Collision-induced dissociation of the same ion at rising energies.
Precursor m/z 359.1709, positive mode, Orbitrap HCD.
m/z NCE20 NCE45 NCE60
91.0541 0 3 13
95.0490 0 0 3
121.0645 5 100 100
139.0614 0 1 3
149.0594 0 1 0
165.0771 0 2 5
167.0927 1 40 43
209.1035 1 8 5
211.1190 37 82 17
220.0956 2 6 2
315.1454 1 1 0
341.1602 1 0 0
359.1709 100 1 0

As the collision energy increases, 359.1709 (C18H23N4O4+) gives way to 121.0645 (C8H9O+) as the dominant ion.
Question: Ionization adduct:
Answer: [M+H]+
Question: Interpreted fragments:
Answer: 211.1190 C9H15N4O2+; 167.0927 C7H11N4O+; 121.0645 C8H9O+; 91.0541 C7H7+
Question: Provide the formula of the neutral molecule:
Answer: C18H22N4O4
Question: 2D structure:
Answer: c1nn(C)c(=O)c(N2CCOCC2)c1NC(=O)Cc1cccc(OC)c1
